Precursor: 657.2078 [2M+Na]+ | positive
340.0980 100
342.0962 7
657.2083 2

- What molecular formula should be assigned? C17H19NO3S
- Fragment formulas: 340.0980 C17H19NNaO3S+
- MS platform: Bruker timsTOF Pro 2
- Energy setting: 20 eV
- CCS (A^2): 251.8
